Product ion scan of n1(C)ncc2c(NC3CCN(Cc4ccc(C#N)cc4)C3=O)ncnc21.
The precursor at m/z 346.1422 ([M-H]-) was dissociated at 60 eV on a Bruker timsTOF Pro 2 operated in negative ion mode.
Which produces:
65.0154;7
79.0306;7 C4H3N2-
90.0102;13
91.0176;4
91.0298;8 C5H3N2-
102.0347;9 C7H4N-
106.0290;10
106.0421;3
116.0499;100 C8H6N-
119.0347;3 C5H3N4-
121.0507;35 C5H5N4-
132.0318;10 C5H2N5-
132.0430;11 C8H6NO-
133.0390;16
133.0497;7 C6H5N4-
146.0482;4 C6H4N5-
147.0673;65 C7H7N4-
148.0628;88 C6H6N5-
158.0469;22 C7H4N5-
174.0782;14 C8H8N5-
CCS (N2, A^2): 187.0
